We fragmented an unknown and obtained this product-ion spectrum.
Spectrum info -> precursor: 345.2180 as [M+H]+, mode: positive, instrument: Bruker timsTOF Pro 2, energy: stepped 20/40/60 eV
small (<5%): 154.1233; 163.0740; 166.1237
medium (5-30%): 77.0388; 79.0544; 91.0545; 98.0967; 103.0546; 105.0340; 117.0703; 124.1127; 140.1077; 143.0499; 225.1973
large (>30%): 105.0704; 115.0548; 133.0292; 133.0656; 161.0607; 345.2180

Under [M+H]+, neutral M equals 345.2180 - 1.0073 = 344.2107 Da.
27 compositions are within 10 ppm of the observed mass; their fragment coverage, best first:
C20H28N2O3 +2.1 ppm, 99%
C16H24N8O +9.9 ppm, 69%
C13H28N8OS +0.1 ppm, 66%
A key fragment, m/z 133.0292, matches C8H5O2+ derived from C20H28N2O3 and has no counterpart in C16H24N8O.
Most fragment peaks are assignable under C20H28N2O3, so it is kept (+2.1 ppm, RDBE 8).
Annotated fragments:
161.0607 C10H9O2+, loss of C10H20N2O
133.0656 C9H9O+, loss of C11H20N2O2
133.0292 C8H5O2+, loss of C12H24N2O
117.0703 C9H9+, loss of C11H20N2O3
115.0548 C9H7+, loss of C11H22N2O3
105.0704 C8H9+, loss of C12H20N2O3
98.0967 C6H12N+, loss of C14H17NO3
91.0545 C7H7+, loss of C13H22N2O3
77.0388 C6H5+, loss of C14H24N2O3; phenyl
Proposed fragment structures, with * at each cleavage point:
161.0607 *C(=O)c1ccccc1OC1CC1
133.0656 *c1ccccc1OC1CC1
77.0388 *c1ccccc1*
In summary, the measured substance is CC1CN(C2CCN(C(=O)c3ccccc3OC3CC3)CC2)CCO1, of composition C20H28N2O3.
Note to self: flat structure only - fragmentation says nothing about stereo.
